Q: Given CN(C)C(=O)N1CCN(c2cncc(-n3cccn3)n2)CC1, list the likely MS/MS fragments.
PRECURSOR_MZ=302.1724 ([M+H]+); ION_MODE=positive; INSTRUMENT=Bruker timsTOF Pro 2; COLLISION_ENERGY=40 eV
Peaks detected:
strong (>30%): 72.046 [C3H6NO+] 188.094 [C9H10N5+] 214.109 [C11H12N5+] 215.106 [C10H11N6+] 257.115 [C12H13N6O+]
medium (5-30%): 93.046 [C5H5N2+] 145.052 [C7H5N4+] 161.083 [C8H9N4+]
